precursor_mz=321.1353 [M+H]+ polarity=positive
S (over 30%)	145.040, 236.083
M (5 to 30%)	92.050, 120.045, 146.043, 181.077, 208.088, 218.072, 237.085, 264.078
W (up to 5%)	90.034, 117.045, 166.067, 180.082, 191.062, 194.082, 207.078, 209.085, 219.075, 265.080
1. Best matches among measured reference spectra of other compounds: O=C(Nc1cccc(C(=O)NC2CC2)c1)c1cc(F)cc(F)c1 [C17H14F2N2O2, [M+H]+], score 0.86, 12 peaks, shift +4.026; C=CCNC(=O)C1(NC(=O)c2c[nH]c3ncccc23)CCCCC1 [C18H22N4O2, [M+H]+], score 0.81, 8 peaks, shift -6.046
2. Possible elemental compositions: C10H18ClFN8O (+1.3 ppm), C18H16N4O2 (+2.2 ppm), C12H23F3O4S (+3.5 ppm), C16H26Cl2O2 (-9.3 ppm); 51 CHNOPSFCl formulas within 10 ppm
3. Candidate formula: C18H16N4O2
4. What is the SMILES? c1ccc(NC(=O)c2n[nH]c3ccccc23)cc1C(=O)NC1CC1
5. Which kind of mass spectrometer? Bruker timsTOF Pro 2
6. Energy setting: 40 eV
7. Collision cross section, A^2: 182.7
